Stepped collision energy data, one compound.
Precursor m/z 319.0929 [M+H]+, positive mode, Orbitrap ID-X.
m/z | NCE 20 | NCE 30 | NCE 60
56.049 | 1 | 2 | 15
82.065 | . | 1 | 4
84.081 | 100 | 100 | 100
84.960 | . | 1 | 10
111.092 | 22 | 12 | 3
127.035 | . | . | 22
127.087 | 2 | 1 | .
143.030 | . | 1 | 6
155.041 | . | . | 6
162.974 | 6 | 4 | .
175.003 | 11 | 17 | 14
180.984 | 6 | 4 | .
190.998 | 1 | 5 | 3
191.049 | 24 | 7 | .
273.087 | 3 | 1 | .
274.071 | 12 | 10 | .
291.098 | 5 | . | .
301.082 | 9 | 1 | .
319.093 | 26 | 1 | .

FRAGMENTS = 274.071 C12H14F2NO2S+; 191.049 C6H11N2O3S+; 175.003 C7H5F2OS+; 127.035 C7H5F2+; 111.092 C6H11N2+; 84.081 C5H10N+; 56.049 C3H6N+
FORMULA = C13H16F2N2O3S
SMILES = C1CCCNC(=O)C1NS(=O)(=O)c1cc(F)c(C)cc1F
